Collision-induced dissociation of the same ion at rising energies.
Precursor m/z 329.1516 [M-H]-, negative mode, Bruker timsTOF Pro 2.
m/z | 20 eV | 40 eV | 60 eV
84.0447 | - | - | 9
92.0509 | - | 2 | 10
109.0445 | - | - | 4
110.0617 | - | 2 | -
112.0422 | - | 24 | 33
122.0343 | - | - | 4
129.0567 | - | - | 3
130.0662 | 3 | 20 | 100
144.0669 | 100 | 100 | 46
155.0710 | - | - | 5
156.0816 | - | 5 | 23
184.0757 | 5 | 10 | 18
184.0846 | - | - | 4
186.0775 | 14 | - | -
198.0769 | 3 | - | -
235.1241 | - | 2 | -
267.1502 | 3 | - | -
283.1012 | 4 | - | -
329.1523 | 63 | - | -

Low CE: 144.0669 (C6H10NO3-) most intense. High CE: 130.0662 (C9H8N-) most intense.
FRAGMENTS: 186.0775 C8H12NO4-, 184.0757 C12H10NO-, 156.0816 C11H10N-, 144.0669 C6H10NO3-, 130.0662 C9H8N-, 112.0422 C5H6NO2-
FORMULA: C18H22N2O4
SMILES: COC1CC(C(=O)O)N(C(=O)CCc2c[nH]c3c(C)cccc23)C1
